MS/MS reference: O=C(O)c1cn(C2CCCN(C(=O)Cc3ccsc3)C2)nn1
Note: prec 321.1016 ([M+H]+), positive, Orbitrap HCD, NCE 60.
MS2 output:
55.0540 <6>
56.0493 <23>
67.0540 <5>
70.0648 <2>
82.0648 <3>
84.0805 <100>
94.0648 <6>
97.0103 <25>
123.0914 <9>
